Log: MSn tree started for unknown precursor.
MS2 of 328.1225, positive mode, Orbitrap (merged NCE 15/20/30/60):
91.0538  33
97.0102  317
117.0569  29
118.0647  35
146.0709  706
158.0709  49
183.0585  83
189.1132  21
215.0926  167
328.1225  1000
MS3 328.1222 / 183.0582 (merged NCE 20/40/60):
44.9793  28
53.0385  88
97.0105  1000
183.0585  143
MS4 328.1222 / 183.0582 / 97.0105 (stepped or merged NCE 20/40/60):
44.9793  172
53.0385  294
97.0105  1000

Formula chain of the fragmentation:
C16H18N5OS+, minus C8H7N3 gives C8H11N2OS+, minus C3H6N2O gives C5H5S+
Ion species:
[M+H]+
What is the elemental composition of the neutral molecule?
C16H17N5OS
Give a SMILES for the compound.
O=C(NCCn1cc(-c2ccncc2)cn1)NCc1cccs1
Q: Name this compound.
3-{2-[4-(pyridin-4-yl)-1H-pyrazol-1-yl]ethyl}-1-[(thiophen-2-yl)methyl]urea
